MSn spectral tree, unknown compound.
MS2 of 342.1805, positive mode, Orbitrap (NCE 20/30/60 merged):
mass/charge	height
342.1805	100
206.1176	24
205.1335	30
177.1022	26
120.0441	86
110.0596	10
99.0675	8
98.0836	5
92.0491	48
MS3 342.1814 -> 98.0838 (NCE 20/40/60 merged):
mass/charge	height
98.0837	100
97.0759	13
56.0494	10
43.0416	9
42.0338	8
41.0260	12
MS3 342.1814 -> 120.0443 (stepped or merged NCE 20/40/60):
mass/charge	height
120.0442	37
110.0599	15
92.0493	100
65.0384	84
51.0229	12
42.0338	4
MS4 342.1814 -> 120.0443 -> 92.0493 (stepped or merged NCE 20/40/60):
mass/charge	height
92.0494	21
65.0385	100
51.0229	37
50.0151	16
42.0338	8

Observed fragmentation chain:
C19H24N3O3+ -(C14H14NO3)-> C5H10N2+
C19H24N3O3+ -(C12H18N2O2)-> C7H6NO+ -(CO)-> C6H6N+
ADDUCT: [M+H]+
FORMULA: C19H23N3O3
SMILES: Cc1cccc(OCC(=O)NCCCNC(=O)c2ccc(C)nc2)c1
